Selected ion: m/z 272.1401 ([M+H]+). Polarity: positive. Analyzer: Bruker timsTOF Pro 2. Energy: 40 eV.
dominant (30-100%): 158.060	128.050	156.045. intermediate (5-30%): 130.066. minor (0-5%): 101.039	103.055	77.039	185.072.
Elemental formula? C15H17N3O2. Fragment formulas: 158.060 C10H8NO+; 156.045 C10H6NO+; 128.050 C9H6N+. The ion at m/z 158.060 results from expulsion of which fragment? C5H10N2O. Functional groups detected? amide, primary amine, benzene ring, pyridine, morpholine. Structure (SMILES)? NCC1CN(C(=O)c2cccc3ncccc23)CCO1.
